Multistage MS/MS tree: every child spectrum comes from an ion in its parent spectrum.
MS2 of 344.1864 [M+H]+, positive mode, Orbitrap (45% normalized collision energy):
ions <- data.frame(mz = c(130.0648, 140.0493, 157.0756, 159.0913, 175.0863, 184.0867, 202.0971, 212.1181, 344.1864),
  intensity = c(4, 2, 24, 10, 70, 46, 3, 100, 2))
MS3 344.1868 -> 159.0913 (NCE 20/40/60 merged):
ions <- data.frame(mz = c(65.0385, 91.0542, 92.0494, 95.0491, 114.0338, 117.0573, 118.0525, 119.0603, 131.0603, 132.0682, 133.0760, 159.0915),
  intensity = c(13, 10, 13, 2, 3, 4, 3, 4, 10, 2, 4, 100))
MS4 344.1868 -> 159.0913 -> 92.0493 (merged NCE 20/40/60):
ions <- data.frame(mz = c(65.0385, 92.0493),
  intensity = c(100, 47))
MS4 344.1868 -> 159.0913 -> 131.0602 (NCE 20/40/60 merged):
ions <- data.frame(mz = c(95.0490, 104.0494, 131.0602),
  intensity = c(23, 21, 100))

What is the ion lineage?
C21H22N5+ -(C11H11N3)-> C10H11N2+ -(C2H4)-> C8H7N2+
Question: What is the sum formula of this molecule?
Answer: C21H21N5
Question: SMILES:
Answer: Cc1nc2ccccc2n1C1CN(c2nc3c(cc2C#N)CCCC3)C1
